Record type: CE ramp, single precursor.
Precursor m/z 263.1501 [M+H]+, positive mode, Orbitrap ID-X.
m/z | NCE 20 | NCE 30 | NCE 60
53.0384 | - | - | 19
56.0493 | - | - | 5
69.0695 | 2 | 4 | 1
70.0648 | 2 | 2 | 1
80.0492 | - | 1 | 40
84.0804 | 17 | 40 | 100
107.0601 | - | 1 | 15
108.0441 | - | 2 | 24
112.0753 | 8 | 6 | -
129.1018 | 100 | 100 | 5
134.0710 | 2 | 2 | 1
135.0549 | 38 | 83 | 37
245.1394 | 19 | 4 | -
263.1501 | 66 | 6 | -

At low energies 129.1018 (C6H13N2O+) dominates the spectrum; 84.0804 (C5H10N+) does so at high energies.
Which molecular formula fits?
C13H18N4O2
Proposed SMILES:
CCc1ncncc1C(=O)NC1CCCCNC1=O
